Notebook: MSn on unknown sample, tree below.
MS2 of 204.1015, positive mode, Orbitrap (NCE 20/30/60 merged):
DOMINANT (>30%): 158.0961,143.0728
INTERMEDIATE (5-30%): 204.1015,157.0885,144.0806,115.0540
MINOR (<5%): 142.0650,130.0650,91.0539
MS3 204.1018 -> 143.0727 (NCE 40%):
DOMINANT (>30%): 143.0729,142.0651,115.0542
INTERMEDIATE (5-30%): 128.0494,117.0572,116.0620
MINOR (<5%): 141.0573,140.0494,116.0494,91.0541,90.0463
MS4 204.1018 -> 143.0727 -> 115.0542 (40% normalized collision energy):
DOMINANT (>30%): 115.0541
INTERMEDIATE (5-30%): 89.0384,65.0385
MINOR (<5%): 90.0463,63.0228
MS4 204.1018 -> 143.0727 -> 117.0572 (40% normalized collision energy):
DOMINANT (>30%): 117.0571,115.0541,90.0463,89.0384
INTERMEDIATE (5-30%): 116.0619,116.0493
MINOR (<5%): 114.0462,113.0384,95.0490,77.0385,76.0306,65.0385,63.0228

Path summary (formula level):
C12H14NO2+ -(C2H5O2)-> C10H9N+ -(CH2N)-> C9H7+
C12H14NO2+ -(C2H5O2)-> C10H9N+ -(C2H2)-> C8H7N+
ADDUCT: [M+H]+
FORMULA: C12H13NO2
SMILES: Cc1ccc2[nH]c(C)c(CC(=O)O)c2c1
